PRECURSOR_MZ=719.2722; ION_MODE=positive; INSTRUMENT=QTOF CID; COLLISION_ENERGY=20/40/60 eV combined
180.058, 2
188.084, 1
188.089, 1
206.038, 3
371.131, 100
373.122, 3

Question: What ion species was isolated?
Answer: [2M+Na]+
Question: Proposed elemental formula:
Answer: C17H21FN4OS
Question: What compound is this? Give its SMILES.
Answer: CN(C)c1nc(CNC(=O)NCC2(c3ccccc3F)CC2)cs1
